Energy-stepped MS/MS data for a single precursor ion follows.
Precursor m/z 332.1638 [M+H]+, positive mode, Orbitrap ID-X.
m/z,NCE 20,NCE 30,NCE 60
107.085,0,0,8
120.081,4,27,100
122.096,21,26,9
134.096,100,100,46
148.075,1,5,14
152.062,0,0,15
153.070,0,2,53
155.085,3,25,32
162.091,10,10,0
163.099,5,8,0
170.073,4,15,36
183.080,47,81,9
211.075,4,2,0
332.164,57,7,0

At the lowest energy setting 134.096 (C9H12N+) is the base peak; at the highest, 120.081 (C8H10N+) is.
- So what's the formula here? C22H21NO2
- Assigned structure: Cc1cccc(NC(=O)COc2ccc(-c3ccccc3)cc2)c1C
